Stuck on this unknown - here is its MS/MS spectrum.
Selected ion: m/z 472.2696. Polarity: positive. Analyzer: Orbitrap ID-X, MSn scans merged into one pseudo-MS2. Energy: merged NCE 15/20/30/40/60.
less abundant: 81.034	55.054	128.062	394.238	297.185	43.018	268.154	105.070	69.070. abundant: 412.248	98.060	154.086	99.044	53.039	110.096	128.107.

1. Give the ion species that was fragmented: [M+H-2H2O]+
2. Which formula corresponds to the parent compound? C27H41NO8
3. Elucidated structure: CC(=O)OC(C)C=CC(=O)NC1CC(C)C(CC=C(C)C=CC2OC(C)(O)CC3(CO3)C2O)OC1C
